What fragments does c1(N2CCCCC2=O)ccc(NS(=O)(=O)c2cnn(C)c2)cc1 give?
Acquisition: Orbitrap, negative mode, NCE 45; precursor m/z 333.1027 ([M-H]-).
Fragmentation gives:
strong (>30%): 81.0452 [C4H5N2-] 188.0945 [C11H12N2O-] 333.1015 [C15H17N4O3S-]
medium (5-30%): 63.9618 [O2S-] 143.9991 [C4H4N2O2S-] 145.0069 [C4H5N2O2S-] 189.1022 [C11H13N2O-] 240.1131
weak (<5%): 104.0373 [C6H4N2-] 105.0452 [C6H5N2-] 220.0845 227.1053 250.0522
